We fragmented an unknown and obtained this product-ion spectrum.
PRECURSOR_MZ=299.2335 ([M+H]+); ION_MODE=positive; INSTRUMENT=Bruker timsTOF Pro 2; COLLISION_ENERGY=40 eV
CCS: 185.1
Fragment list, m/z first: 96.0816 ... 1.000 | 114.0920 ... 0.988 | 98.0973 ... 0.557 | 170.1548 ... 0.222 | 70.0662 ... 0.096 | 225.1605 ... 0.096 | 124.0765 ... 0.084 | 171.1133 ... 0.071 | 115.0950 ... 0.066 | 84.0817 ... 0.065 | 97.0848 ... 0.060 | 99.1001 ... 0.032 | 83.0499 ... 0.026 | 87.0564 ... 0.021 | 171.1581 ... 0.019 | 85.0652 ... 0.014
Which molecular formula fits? C16H30N2O3. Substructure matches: amide; tertiary amine; piperidine. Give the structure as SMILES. CC(C)COC1CCN(CC(=O)NC2CCOCC2)CC1.
